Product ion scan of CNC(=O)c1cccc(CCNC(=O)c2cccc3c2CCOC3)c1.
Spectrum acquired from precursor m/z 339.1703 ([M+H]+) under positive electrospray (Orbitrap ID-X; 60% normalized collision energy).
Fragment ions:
1) m/z 58.028 I 6
2) m/z 79.054 I 8
3) m/z 91.054 I 3
4) m/z 95.049 I 3
5) m/z 103.054 I 100
6) m/z 105.070 I 47
7) m/z 115.054 I 3
8) m/z 121.065 I 4
9) m/z 123.080 I 2
10) m/z 131.049 I 33
11) m/z 133.065 I 13
12) m/z 144.081 I 2
13) m/z 148.076 I 4
14) m/z 159.044 I 25
15) m/z 161.060 I 22
